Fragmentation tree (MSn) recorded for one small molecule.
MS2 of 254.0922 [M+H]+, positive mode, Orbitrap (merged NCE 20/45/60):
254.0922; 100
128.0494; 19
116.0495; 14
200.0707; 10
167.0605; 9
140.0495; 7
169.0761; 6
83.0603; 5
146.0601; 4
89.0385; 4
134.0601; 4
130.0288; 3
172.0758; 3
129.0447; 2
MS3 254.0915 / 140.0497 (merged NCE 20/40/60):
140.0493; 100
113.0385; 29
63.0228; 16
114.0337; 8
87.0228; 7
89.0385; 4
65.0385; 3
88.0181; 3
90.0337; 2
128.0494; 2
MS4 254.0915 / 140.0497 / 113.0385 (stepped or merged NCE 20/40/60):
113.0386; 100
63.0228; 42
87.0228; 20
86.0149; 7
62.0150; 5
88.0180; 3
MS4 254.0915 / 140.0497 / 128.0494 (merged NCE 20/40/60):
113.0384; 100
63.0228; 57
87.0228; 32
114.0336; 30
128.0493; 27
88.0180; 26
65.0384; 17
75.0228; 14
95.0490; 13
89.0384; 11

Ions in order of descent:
C14H12N3O2+, minus C4H6N2O2 gives C10H6N+, minus CHN gives C9H5+
C14H12N3O2+, minus C4H6N2O2 gives C10H6N+, minus C gives C9H6N+
Question: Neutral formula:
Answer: C14H11N3O2
Question: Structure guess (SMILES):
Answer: Cc1nccn1-c1cc(C(=O)O)c2ccccc2n1
